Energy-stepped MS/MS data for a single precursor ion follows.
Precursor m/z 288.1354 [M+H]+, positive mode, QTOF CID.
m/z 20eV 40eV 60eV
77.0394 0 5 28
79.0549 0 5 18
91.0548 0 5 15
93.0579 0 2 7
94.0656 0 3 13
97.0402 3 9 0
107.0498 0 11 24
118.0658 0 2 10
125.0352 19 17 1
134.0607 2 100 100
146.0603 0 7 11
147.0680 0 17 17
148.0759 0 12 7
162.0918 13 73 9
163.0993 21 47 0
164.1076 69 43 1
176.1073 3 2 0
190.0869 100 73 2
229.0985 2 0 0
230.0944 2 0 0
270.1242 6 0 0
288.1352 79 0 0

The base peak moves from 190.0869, C11H12NO2+, at the lowest energy to 134.0607, C8H8NO+, at the highest.
fragments: 190.0869 C11H12NO2+, 164.1076 C10H14NO+, 163.0993 C10H13NO+, 162.0918 C10H12NO+, 148.0759 C9H10NO+, 147.0680 C9H9NO+, 146.0603 C9H8NO+, 134.0607 C8H8NO+
formula: C15H17N3O3
smiles: Cc1ccc2c(c1)N(C(=O)Cc1nnc(C)o1)CC(C)O2
